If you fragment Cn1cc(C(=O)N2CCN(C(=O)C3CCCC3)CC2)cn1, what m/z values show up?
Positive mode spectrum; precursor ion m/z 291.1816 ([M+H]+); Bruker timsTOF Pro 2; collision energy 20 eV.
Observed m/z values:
strong (>30%): 109.0400 [C5H5N2O+] 195.1247 [C9H15N4O+]
medium (5-30%): 69.0703 [C5H9+] 291.1824 [C15H23N4O2+]
weak (<5%): 97.0654 [C6H9O+]
Ion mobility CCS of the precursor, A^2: 174.1
